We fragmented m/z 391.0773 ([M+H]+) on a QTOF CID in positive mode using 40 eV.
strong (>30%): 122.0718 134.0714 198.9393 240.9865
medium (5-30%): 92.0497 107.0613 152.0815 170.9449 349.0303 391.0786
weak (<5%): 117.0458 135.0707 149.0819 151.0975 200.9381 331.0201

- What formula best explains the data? C17H19BrN4O2
- Report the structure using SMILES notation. CC(C)Oc1cc(Br)cc(C(=O)N2CCc3nc(N)ncc3C2)c1
